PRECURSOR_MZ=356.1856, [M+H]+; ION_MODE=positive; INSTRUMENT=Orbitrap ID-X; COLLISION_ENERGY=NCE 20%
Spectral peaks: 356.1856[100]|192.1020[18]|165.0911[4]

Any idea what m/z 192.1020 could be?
C11H14NO2+
The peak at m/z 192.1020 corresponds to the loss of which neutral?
C10H12O2
From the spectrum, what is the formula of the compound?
C21H25NO4
Sum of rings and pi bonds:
10
Ontology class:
Alkaloids and derivatives / Protoberberine alkaloids and derivatives
Which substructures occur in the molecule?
methoxy, tertiary amine, benzene ring
Write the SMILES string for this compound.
COc1cc2c(cc1OC)C1Cc3ccc(OC)c(OC)c3CN1CC2
Known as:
Rotundine
